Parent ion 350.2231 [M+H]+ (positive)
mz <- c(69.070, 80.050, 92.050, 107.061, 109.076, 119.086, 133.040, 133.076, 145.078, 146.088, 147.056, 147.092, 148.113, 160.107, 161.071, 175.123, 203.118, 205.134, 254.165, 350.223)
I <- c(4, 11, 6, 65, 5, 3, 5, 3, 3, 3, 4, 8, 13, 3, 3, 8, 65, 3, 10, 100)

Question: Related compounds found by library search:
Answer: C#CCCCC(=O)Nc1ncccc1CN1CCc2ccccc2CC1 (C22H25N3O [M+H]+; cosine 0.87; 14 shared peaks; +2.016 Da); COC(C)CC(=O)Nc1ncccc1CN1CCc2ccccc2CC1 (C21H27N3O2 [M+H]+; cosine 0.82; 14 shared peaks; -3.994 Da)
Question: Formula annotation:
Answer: C22H27N3O
Question: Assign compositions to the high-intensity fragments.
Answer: 254.165 C16H20N3+, 203.118 C12H15N2O+, 175.123 C11H15N2+, 148.113 C10H14N+, 147.092 C9H11N2+, 107.061 C6H7N2+, 92.050 C6H6N+, 80.050 C5H6N+
Question: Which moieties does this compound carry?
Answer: amide; tertiary amine; benzene ring; pyridine
Question: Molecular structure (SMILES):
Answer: c1ccc2c(c1)CCN(Cc1cccnc1NC(=O)C(C)C1CC1)CC2
Question: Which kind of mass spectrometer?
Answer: Bruker timsTOF Pro 2
Question: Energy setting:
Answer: 20/40/60 eV combined
Question: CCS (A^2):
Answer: 187.5
